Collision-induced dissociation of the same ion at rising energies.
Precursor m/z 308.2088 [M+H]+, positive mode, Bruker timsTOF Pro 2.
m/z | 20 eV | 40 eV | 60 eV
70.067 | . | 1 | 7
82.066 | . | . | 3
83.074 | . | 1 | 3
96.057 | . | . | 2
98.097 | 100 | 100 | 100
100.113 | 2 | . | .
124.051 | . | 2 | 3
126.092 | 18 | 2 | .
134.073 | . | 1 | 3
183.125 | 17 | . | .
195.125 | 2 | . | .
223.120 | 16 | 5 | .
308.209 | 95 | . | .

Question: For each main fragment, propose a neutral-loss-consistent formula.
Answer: 223.120 C10H15N4O2+; 183.125 C8H15N4O+; 126.092 C7H12NO+; 98.097 C6H12N+
Question: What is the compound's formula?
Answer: C15H25N5O2
Question: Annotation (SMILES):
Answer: CCN(CC(=O)N1CC(OC)CC1c1nc(C)n[nH]1)C1CC1
